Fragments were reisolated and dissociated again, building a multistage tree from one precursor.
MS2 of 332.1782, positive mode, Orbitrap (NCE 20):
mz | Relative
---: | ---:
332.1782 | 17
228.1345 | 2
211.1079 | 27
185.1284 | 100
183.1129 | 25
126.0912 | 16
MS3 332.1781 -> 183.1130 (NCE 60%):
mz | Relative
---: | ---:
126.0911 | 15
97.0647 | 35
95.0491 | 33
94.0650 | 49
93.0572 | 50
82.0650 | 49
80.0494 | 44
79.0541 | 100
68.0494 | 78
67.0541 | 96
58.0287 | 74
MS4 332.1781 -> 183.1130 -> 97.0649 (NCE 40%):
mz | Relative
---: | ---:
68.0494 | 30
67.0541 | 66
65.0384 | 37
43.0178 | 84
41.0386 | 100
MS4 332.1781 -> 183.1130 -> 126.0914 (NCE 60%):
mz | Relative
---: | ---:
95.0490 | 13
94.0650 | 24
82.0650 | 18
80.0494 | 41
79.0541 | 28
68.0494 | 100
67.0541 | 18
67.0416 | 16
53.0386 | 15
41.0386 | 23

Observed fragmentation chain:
C15H24F2N3O3+ -(C6H9F2NO)-> C9H15N2O2+ -(C3H6N2O)-> C6H9O+
C15H24F2N3O3+ -(C6H9F2NO)-> C9H15N2O2+ -(C2H3NO)-> C7H12NO+
Q: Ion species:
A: [M+H]+
Q: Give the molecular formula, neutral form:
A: C15H23F2N3O3
Q: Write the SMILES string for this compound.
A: CNC(=O)C12CCOCC1CN(C(=O)NC1CCC(F)(F)C1)C2
